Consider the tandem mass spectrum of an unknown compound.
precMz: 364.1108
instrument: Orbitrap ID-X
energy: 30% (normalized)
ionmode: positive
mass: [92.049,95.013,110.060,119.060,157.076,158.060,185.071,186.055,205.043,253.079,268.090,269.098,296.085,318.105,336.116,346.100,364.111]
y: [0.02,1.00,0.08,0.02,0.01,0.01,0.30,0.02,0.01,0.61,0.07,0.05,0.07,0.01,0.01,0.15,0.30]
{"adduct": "[M+H]+", "neutral_mass": "363.1041", "precursor_ion": "C20H18N3O2S+", "fragments": "346.100 C20H16N3OS+; 296.085 C16H14N3OS+; 268.090 C15H14N3S+; 253.079 C15H13N2S+; 185.071 C11H9N2O+; 95.013 C5H3O2+", "formula": "C20H17N3O2S", "groups": "amide, benzene ring, pyridine, furan, thiazole", "smiles": "c1ccc(CN(C(=O)c2ccco2)c2nc3ccc(CC)cc3s2)nc1"}
